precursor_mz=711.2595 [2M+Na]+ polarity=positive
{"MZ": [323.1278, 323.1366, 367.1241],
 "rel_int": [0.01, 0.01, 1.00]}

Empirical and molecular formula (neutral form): C16H19F3N2O3
Ion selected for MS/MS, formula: C32H38F6N4NaO6+
Instrument: Bruker timsTOF Pro 2
Energy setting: 20/40/60 eV combined
Collision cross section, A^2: 251.1
